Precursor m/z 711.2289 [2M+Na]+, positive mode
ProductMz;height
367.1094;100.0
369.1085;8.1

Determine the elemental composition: C18H20N2O3S
Instrument: Bruker timsTOF Pro 2
CE: 40 eV
Collision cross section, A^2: 251.8
